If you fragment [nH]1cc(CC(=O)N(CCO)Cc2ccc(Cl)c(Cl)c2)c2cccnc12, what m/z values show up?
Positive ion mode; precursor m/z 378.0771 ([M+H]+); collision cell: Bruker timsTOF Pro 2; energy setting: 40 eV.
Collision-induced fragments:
mz,intensity,formula
131.0608,100,C8H7N2+
132.0683,37,C8H8N2+
158.9768,26,C7H5Cl2+
159.0557,25,C9H7N2O+
188.0830,8,
378.0782,49,C18H18Cl2N3O2+
CCS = 181.9
